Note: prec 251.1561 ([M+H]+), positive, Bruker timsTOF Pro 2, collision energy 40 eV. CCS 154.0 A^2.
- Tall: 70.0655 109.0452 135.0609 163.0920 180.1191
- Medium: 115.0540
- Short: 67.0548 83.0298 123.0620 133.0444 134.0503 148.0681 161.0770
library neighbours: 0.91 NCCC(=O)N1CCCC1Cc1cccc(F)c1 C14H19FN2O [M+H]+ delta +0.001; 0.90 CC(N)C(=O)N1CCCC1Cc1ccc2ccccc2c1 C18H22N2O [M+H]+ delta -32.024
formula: C14H19FN2O
precursor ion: C14H20FN2O+
fragments: 180.1191 C11H15FN+, 163.0920 C11H12F+, 135.0609 C9H8F+, 109.0452 C7H6F+, 70.0655 C4H8N+
smiles: c1(F)cccc(CC2CCCN2C(=O)C(C)N)c1
